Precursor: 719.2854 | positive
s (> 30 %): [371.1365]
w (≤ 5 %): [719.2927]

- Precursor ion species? [2M+Na]+
- MolecularFormula: C21H20N2O3
- For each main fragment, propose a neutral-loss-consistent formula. 371.1365 C21H20N2NaO3+
- Instrument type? Bruker timsTOF Pro 2
- Collision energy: stepped 20/40/60 eV
- Collision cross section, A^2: 282.3
